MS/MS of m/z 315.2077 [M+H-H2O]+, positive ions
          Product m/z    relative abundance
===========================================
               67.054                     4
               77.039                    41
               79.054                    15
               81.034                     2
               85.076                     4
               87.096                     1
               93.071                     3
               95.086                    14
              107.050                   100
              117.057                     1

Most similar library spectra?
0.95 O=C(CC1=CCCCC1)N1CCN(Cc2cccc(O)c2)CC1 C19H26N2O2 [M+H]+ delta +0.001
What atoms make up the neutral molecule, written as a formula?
C19H28N2O3
List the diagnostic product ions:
77.039 = phenyl
Write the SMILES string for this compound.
C1CN(C(=O)CC2(O)CCCCC2)CCN1Cc1cccc(O)c1
Name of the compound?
2-(1-hydroxycyclohexyl)-1-{4-[(3-hydroxyphenyl)methyl]piperazin-1-yl}ethan-1-one
Instrument:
Bruker timsTOF Pro 2
Collision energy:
60 eV
CCS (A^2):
183.4
